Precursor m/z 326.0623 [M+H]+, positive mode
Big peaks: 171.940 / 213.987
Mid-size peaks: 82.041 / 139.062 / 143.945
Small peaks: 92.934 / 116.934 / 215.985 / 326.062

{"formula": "C12H16BrN5O", "groups": "amide; aryl bromide", "smiles": "CC(C)n1cc(Br)cc1C(=O)N(C)Cc1nnc[nH]1", "instrument": "Bruker timsTOF Pro 2", "collision_energy": "20/40/60 eV combined"}
